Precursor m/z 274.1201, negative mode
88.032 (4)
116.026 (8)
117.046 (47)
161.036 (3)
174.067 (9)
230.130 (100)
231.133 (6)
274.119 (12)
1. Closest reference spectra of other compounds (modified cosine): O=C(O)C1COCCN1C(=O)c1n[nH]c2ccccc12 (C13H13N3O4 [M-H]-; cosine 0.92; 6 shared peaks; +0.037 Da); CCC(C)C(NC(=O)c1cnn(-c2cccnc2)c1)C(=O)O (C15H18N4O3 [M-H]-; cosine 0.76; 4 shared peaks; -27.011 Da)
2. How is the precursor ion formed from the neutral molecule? [M-H]-
3. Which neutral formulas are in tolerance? C14H17N3O3 (+1.4 ppm), C11H21ClF3NO (+3.6 ppm), C9H18ClN7O (+4.5 ppm), C12H14FN7 (-7.6 ppm); 16 CHNOPSFCl formulas within 10 ppm
4. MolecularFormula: C14H17N3O3
5. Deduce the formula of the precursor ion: C14H16N3O3-
6. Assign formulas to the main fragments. 230.130 C13H16N3O-, 174.067 C9H8N3O-, 117.046 C7H5N2-
7. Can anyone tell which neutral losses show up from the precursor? CO2 (carbon dioxide) to 230.130
8. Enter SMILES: CCC(C)N(CC(=O)O)C(=O)c1n[nH]c2ccccc12
9. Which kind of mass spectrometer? Bruker timsTOF Pro 2
10. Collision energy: stepped 20/40/60 eV
11. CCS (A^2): 162.7
